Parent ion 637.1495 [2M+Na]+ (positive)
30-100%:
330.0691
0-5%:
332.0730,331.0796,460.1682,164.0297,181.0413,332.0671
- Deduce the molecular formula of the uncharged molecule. C14H14FN3O2S
- Can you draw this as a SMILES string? COC(=O)c1cc(F)ccc1CSc1nncn1C1CC1
- Instrument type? Bruker timsTOF Pro 2
- Collision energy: stepped 20/40/60 eV
- CCS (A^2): 234.2
